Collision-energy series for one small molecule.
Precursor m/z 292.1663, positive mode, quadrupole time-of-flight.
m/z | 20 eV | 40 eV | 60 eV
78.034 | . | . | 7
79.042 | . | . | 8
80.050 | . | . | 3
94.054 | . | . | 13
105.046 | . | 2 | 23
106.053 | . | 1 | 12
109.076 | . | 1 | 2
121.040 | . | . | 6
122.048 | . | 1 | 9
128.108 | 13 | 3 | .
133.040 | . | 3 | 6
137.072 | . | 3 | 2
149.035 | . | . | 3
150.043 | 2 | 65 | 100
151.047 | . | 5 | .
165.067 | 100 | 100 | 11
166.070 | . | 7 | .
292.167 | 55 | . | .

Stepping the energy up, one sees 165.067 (C8H9N2O2+) lose its lead to 150.043 (C7H6N2O2+).
Q: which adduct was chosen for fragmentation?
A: [M+H]+
Q: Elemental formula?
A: C15H21N3O3
Q: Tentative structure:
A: C12CCCC1OCCN2C(=O)Nc1cc(C)cnc1OC
